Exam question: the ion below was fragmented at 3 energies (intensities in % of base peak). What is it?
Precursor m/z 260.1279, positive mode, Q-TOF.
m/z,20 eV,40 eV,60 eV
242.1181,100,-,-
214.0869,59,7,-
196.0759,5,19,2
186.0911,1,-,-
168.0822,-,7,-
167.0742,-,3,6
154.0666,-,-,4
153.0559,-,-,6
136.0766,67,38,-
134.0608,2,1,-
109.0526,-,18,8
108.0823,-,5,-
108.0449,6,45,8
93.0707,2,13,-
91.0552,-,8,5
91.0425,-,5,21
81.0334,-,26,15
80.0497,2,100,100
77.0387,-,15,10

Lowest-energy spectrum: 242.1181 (C15H16NO2+) on top. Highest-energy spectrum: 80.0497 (C5H6N+) on top.
adduct: [M+H]+
fragments: 242.1181 C15H16NO2+; 214.0869 C13H12NO2+; 196.0759 C13H10NO+; 136.0766 C8H10NO+; 109.0526 C6H7NO+; 108.0449 C6H6NO+; 93.0707 C7H9+; 91.0425 C6H5N+
formula: C15H17NO3
smiles: CCOc1cccc(COc2ccccc2CO)n1
